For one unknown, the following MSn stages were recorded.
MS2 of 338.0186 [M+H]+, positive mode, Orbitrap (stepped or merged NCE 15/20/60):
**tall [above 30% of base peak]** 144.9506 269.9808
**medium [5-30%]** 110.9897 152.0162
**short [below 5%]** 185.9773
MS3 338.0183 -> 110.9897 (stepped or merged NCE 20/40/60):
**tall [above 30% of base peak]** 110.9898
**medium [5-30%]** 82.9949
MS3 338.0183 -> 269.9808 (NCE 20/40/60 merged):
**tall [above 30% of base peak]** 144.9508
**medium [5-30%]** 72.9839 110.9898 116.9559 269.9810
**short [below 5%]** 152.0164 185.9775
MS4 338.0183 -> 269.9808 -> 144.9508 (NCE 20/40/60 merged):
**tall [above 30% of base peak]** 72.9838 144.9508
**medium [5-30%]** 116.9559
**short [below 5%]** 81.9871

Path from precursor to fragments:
C14H13ClN3OS2+ -(C9H10ClN3S)-> C5H3OS+
C14H13ClN3OS2+ -(C3H4N2)-> C11H9ClNOS2+ -(C6H7NS)-> C5H2ClOS+
Which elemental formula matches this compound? C14H12ClN3OS2
Top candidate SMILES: O=C(NCC(c1cccs1)n1cccn1)c1ccc(Cl)s1
